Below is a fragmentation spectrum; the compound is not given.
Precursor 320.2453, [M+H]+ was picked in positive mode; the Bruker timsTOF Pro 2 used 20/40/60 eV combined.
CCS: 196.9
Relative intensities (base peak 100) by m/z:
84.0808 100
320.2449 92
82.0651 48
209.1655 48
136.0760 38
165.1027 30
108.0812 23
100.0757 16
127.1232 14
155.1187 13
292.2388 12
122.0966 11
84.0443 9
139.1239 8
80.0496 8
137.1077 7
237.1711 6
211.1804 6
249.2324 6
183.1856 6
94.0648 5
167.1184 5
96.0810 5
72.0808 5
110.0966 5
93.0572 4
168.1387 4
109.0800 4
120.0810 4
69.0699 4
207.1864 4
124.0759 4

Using [M+H]+, the arithmetic 320.2453 - 1.0073 gives 319.2380 Da for M.
Accurate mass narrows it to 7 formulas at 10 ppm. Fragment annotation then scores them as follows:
C14H30FN5O2 -1.0 ppm, 58%
C17H29N5O +2.5 ppm, 99%
C15H34N3O2P -2.6 ppm, 55%
Fragments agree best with C17H29N5O, which has 6 rings plus double bonds and a +2.5 ppm error.
Major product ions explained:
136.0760 C8H10NO+, loss of C9H20N4
108.0812 C7H10N+, loss of C10H20N4O
100.0757 C5H10NO+, loss of C12H20N4
84.0808 C5H10N+, loss of C12H20N4O; tetrahydropyridinium (piperidine type)
82.0651 C5H8N+, loss of C12H22N4O
Cleaved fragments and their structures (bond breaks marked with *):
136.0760 *C(=O)NCC1CCCC(*)C1
108.0812 *NCC1CCCC(*)C1
84.0808 *C1CCNCC1
82.0651 *C1CCNCC1
Candidate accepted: Cc1c(C(=O)NCC2CCCC(C)C2)nnn1C1CCNCC1, C17H29N5O.
